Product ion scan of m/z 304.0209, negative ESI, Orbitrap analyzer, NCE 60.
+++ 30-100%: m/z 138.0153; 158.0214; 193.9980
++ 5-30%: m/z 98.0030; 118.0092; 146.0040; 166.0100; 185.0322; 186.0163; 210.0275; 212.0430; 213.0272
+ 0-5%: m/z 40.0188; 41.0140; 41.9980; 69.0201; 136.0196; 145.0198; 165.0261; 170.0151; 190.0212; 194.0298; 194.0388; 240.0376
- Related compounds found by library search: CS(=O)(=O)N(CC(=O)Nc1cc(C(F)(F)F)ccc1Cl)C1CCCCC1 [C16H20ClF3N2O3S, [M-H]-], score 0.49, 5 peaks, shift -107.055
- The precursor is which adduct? [M-H]-
- Exact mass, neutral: 305.0291
- From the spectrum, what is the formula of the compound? C10H7ClF3N5O
- For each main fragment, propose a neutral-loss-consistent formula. 193.9980 C7H4ClF3N-; 186.0163 C8H3F3NO-; 166.0100 C8H2F2NO-; 158.0214 C7H3F3N-; 138.0153 C7H2F2N-; 69.0201 CHN4-
- Name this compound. N-[2-chloro-5-(trifluoromethyl)phenyl]-2-(1H-tetraazol-1-yl)acetamide
- Which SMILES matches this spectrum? O=C(Cn1cnnn1)Nc1cc(C(F)(F)F)ccc1Cl
